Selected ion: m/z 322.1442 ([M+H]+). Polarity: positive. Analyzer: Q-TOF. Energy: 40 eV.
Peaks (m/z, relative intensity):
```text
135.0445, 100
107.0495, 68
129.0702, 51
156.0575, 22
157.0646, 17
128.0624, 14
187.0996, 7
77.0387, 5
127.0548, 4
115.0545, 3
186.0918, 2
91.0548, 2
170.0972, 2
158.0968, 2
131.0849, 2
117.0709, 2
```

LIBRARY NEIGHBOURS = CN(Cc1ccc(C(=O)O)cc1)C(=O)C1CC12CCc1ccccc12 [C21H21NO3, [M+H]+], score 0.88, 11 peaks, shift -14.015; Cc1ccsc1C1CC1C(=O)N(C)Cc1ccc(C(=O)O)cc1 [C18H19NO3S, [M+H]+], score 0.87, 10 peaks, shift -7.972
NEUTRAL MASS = 321.1365
CANDIDATE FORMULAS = C13H25ClN3O2P (-1.1 ppm), C20H19NO3 (+1.3 ppm), C11H24N5O2PS (-5.9 ppm); 39 CHNOPSFCl formulas within 10 ppm
FORMULA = C20H19NO3
FRAGMENTS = 157.0646 C11H9O+, 156.0575 C11H8O+, 135.0445 C8H7O2+, 129.0702 C10H9+, 107.0495 C7H7O+
SMILES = CN(Cc1ccc(C(=O)O)cc1)C(=O)C1C2Cc3ccccc3C21
NAME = 4-[(1-{1H,1aH,6H,6aH-cyclopropa[a]inden-1-yl}-N-methylformamido)methyl]benzoic acid
